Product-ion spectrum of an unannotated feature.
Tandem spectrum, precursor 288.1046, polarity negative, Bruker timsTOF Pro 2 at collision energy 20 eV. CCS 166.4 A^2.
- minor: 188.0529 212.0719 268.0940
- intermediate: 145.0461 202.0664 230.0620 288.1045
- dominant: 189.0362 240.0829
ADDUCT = [M-H]-
FORMULA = C16H16FNO3
SMILES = O=C(c1ccc(F)c2ccccc12)N1CC(O)CC1CO
